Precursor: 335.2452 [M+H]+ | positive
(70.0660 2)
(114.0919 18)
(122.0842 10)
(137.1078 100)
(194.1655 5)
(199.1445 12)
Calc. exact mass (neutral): 334.2369
So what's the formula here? C18H30N4O2
Give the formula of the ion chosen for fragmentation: C18H31N4O2+
Main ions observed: 199.1445 C10H19N2O2+; 137.1078 C8H13N2+; 114.0919 C6H12NO+
Class-specific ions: 70.0660 = pyrrolinium (proline/pyrrolidine immonium)
Detected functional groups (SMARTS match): lactam; tertiary amine; pyrazole
Structure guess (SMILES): CN(Cc1cc(C(C)(C)C)[nH]n1)C1CCN(C2CCOCC2)C1=O
Instrument: Bruker timsTOF Pro 2
Collision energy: 40 eV
Collision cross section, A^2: 190.9
